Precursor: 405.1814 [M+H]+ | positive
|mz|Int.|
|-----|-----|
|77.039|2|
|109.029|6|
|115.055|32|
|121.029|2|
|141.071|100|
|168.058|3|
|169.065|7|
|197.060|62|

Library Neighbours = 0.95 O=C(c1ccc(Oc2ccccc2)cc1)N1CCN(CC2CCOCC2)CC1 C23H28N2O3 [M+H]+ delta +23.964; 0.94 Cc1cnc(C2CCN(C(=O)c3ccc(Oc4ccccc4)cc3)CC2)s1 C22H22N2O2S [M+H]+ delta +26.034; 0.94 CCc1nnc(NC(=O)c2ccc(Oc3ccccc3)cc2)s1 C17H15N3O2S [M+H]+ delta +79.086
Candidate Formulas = C24H24N2O4 (+1.3 ppm), C14H31ClFN4O4P (-3.5 ppm), C22H29FN2S2 (-3.7 ppm), C16H28F4N2O3S (-3.8 ppm), C11H26F2N8O4S (-6.1 ppm); 129 CHNOPSFCl formulas within 10 ppm
Formula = C24H24N2O4
Precursor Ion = C24H25N2O4+
Fragments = 197.060 C13H9O2+, 169.065 C12H9O+, 141.071 C11H9+
Diagnostic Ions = 77.039 = phenyl
Smiles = c1(C(=O)NC2CCN(C(=O)c3ccc(Oc4ccccc4)cc3)CC2)ccoc1C
Instrument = Bruker timsTOF Pro 2
Collision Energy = 60 eV
Ccs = 208.2
